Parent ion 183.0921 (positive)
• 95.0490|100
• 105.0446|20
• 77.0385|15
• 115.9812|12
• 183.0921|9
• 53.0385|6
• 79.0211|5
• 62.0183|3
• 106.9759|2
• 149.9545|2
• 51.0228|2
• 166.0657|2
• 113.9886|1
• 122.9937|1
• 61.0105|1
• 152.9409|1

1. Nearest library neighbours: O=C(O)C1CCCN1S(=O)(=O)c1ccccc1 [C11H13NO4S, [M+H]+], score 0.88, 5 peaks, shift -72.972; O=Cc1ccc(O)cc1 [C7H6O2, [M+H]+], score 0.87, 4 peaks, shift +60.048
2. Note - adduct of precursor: [M+H]+
3. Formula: C12H10N2
4. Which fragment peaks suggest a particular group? 77.0385 = phenyl
5. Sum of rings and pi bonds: 9
6. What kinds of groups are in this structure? benzene ring
7. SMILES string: c1ccc(N=Nc2ccccc2)cc1
8. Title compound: azobenzene
9. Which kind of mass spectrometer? Orbitrap ID-X
10. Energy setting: NCE 30%
